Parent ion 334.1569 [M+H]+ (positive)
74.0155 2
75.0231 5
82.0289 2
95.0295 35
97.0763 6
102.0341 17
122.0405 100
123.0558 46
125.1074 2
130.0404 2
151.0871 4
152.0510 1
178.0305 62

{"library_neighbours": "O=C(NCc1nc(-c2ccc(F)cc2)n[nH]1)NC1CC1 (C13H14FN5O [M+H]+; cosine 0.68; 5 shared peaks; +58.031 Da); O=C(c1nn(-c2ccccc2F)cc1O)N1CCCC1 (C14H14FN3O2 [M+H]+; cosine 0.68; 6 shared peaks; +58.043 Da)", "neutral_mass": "333.1489", "candidate_formulas": "C12H24ClN7S (-1.9 ppm), C17H20FN3O3 (+2.3 ppm), C15H22F3N3S (+2.9 ppm), C16H25ClFNO3 (-3.2 ppm), C9H24FN5O5S (+4.2 ppm); 49 CHNOPSFCl formulas within 10 ppm", "formula": "C17H20FN3O3", "rdbe": "9", "groups": "ester; amide; methoxy; benzene ring; pyrazole; aryl fluoride", "smiles": "CCn1nc(C)c(C(=O)Nc2cc(C(=O)OC)cc(F)c2C)c1C", "instrument": "Bruker timsTOF Pro 2", "collision_energy": "60 eV", "ccs": "184.2"}
